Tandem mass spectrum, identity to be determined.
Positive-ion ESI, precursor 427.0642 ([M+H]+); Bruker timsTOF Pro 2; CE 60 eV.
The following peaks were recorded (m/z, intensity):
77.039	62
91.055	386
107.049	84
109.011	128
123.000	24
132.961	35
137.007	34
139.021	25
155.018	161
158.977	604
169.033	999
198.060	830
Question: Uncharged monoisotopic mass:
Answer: 426.0572
Question: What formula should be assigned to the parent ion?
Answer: C19H21Cl2N2O3S+
Question: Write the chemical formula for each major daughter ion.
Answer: 198.060 C9H12NO2S+; 169.033 C8H9O2S+; 155.018 C7H7O2S+; 137.007 C7H5OS+; 109.011 C6H5S+; 91.055 C7H7+; 77.039 C6H5+
Question: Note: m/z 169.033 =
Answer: C8H9O2S+
Question: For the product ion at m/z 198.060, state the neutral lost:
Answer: C10H9Cl2NO
Question: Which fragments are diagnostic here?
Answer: 91.055 = benzyl/tropylium; 77.039 = phenyl
Question: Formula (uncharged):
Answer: C19H20Cl2N2O3S
Question: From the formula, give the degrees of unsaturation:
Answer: 10
Question: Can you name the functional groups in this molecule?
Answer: urea, benzene ring, aryl chloride
Question: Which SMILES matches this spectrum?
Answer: CC(Cc1c(Cl)cccc1Cl)NC(=O)N1CCS(=O)(=O)c2ccccc2C1
Question: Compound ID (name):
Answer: N-[1-(2,6-dichlorophenyl)propan-2-yl]-1,1-dioxo-2,3,4,5-tetrahydro-1lambda6,4-benzothiazepine-4-carboxamide
